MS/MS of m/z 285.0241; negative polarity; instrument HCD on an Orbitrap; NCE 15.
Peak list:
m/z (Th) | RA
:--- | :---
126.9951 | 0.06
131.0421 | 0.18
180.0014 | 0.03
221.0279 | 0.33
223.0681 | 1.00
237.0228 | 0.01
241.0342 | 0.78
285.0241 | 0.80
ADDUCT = [M-H]-
CANDIDATE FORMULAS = C9H16Cl2N2O2S (+1.5 ppm), C12H9ClF2N2O2 (-2.4 ppm), C7H6F4N4O4 (-4.0 ppm), C14H13Cl2FO (-4.8 ppm); 26 CHNOPSFCl formulas within 5 ppm
FORMULA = C12H9ClF2N2O2
SMILES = FC(F)c1c(C(=O)O)c(C)nn1-c1ccccc1Cl
